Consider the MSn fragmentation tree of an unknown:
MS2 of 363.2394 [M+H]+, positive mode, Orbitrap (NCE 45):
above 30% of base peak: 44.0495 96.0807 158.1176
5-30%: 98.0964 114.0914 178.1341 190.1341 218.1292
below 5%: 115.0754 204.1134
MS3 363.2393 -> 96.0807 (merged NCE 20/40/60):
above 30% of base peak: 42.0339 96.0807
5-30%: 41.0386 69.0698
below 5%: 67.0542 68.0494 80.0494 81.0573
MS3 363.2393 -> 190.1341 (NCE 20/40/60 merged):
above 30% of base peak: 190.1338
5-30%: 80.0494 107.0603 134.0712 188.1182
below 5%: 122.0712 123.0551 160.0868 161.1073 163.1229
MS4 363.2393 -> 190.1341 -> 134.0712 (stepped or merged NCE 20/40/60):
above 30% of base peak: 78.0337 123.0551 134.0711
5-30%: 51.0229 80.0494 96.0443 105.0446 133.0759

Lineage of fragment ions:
C19H31N4O3+ -(C13H21N3O3)-> C6H10N+
C19H31N4O3+ -(C8H15NO3)-> C11H16N3+ -(C4H8)-> C7H8N3+
Formula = C19H30N4O3
Smiles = O=C(CN1CCC(OCCO)CC1)Nc1ccc(N2CCCCC2)nc1
